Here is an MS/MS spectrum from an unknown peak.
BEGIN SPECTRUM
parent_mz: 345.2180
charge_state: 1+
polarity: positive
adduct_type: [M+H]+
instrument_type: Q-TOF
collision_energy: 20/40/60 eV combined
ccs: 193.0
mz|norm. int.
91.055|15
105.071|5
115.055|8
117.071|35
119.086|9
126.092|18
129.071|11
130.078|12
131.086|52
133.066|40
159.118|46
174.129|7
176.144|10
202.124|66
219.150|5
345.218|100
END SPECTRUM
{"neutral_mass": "344.2100", "precursor_ion": "C20H29N2O3+", "fragments": "202.124 C13H16NO+; 159.118 C12H15+; 131.086 C10H11+; 126.092 C7H12NO+; 117.071 C9H9+", "diagnostic_ions": "91.055 = benzyl/tropylium", "formula": "C20H28N2O3", "rdbe": "8", "groups": "carboxylic acid; urea; benzene ring; pyrrolidine", "smiles": "c1cc(C2CCN(C(=O)NC3CCC(C(=O)O)CC3)C2)ccc1CC"}
